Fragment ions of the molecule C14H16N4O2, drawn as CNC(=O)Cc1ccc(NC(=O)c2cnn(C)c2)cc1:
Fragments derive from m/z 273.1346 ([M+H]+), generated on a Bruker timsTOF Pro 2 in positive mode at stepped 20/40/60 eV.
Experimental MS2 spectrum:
[109.040, 100]
[242.093, 43]
[214.098, 21]
[273.135, 8]
[82.029, 3]
CCS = 163.9
